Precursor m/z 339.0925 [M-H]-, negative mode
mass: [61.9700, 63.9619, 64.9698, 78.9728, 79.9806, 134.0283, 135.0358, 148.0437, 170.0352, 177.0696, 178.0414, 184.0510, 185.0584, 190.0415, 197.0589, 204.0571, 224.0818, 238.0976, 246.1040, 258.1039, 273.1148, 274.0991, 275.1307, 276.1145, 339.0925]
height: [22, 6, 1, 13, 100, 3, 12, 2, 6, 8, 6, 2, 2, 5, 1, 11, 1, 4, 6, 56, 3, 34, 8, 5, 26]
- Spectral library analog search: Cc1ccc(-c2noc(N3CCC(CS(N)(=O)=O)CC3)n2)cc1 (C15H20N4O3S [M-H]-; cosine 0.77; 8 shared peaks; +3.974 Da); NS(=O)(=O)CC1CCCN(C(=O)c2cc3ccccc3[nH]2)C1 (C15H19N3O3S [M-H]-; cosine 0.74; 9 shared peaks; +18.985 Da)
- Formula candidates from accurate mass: C25H12N2 (-0.8 ppm), C14H17FN4O3S (-2.2 ppm), C14H14F2N4O4 (+4.3 ppm); 44 CHNOPSFCl formulas within 5 ppm
- Which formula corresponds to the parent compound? C14H17FN4O3S
- Fragment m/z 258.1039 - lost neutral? H3NO2S
- Annotation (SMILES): NS(=O)(=O)CC1CCCN(C(=O)c2cc3nc[nH]c3cc2F)C1
- Instrument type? Orbitrap ID-X
- Which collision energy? NCE 45%
